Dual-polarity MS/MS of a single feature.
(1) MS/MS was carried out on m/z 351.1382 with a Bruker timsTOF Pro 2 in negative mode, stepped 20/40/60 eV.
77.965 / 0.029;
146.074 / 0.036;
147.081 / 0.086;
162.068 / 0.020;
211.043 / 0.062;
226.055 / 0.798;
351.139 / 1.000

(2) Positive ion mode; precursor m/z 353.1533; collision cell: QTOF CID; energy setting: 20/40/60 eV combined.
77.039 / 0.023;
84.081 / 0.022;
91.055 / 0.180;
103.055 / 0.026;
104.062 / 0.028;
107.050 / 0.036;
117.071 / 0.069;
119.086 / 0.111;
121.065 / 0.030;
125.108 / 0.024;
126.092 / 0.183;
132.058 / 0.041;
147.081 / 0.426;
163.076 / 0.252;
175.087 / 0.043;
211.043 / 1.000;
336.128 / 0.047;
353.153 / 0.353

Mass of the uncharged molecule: 352.1455 from 351.1382 as [M-H]-, 352.1460 from 353.1533 as [M+H]+.
FORMULA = C17H24N2O4S
FRAGMENTS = from the [M-H]- precursor, 226.055 C10H12NO3S-, 211.043 C10H11O3S-, 147.081 C10H11O-, 146.074 C10H10O-
NAME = N-(2,2-dimethyl-6-oxopiperidin-3-yl)-2,2-dimethyl-2,3-dihydro-1-benzofuran-5-sulfonamide
SMILES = CC1(C)Cc2cc(S(=O)(=O)NC3CCC(=O)NC3(C)C)ccc2O1
